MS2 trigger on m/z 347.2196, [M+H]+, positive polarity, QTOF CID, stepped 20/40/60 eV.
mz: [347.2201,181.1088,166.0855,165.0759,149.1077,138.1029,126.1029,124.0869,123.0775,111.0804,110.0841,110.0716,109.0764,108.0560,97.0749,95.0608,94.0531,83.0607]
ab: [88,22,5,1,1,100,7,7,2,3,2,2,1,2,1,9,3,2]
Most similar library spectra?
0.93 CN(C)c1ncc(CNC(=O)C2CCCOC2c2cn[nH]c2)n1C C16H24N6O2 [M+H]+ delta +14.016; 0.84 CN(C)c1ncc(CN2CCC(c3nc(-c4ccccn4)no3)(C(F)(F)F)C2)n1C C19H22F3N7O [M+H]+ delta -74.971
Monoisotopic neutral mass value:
346.2117
Formulas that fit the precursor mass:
C14H27FN6O3 (-1.6 ppm), C17H26N6O2 (+1.7 ppm), C11H28F2N6O4 (-4.9 ppm), C19H35ClOS (+7.5 ppm), C25H27F (+7.6 ppm); 29 CHNOPSFCl formulas within 10 ppm
What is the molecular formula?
C17H26N6O2
Give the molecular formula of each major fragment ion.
181.1088 C8H13N4O+; 138.1029 C7H12N3+; 126.1029 C6H12N3+; 124.0869 C6H10N3+; 95.0608 C5H7N2+
Rings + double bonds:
8
Anyone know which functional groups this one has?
amide, imidazole, pyrazole
Resolved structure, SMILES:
CN(C)c1ncc(CNC(=O)C2CCCOC2c2cnn(C)c2)n1C
